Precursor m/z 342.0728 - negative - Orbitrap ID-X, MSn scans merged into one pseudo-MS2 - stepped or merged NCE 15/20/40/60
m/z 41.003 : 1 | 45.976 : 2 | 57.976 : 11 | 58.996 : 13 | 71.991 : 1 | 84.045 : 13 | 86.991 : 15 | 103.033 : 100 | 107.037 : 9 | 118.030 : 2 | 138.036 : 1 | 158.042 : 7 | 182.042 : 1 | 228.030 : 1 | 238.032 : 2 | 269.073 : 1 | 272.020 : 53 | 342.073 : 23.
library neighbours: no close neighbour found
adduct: [M-H]-
neutral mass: 343.0802
formula: C14H15F2N3O3S
smiles: CN=C1SC(CC(=O)Nc2ccc(OC(F)F)cc2)C(=O)N1C
